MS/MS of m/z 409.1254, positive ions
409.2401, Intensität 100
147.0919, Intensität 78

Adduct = [M+H]+
Candidate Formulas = C19H24N2O4S2 (+0.9 ppm), C25H14F2N4 (-1.3 ppm), C15H28F3O3PS2 (+2.9 ppm), C13H26FO11P (-3.8 ppm); 97 CHNOPSFCl formulas within 5 ppm
Formula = C19H24N2O4S2
Precursor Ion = C19H25N2O4S2+
Rdbe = 9
Smiles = CC(C)CS(=O)(=O)Nc1ccc2c(c1)CCCN2S(=O)(=O)c1ccccc1
Instrument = Orbitrap ID-X
Collision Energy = NCE 30%
